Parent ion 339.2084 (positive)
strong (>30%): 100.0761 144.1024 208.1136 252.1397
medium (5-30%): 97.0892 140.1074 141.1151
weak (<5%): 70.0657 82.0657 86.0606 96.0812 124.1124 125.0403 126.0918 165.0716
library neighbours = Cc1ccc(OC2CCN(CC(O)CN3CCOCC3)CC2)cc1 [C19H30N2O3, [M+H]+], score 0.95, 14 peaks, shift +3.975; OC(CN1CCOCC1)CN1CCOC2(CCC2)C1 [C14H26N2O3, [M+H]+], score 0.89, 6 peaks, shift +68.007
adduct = [M+H]+
formula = C18H27FN2O3
diagnostic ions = 100.0761 = methylene-morpholinium
smiles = OC(CN1CCOCC1)CN1CCC(Oc2ccc(F)cc2)CC1
instrument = Bruker timsTOF Pro 2
collision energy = 40 eV
ccs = 183.4
